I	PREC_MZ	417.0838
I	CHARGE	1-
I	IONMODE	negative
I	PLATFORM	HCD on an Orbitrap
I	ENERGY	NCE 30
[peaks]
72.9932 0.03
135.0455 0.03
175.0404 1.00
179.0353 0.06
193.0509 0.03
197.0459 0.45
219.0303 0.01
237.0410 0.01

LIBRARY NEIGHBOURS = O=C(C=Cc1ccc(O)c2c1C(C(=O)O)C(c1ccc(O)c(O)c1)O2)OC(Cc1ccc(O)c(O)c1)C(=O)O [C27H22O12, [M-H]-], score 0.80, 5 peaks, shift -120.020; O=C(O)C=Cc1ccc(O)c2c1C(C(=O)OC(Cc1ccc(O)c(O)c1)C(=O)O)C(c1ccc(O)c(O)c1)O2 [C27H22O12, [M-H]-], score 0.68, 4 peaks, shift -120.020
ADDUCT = [M-H]-
NEUTRAL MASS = 418.0900
FORMULA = C20H18O10
FRAGMENTS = 197.0459 C9H9O5-, 193.0509 C10H9O4-, 179.0353 C9H7O4-, 175.0404 C10H7O3-, 72.9932 C2HO3-
NP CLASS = Shikimates and Phenylpropanoids > Phenylpropanoids (C6-C3)
GROUPS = carboxylic acid, ester, phenol, benzene ring
NAME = Salvianolic acid D
SMILES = O=C(O)Cc1c(C=CC(=O)OC(Cc2ccc(O)c(O)c2)C(=O)O)ccc(O)c1O
MAIN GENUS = Salvia
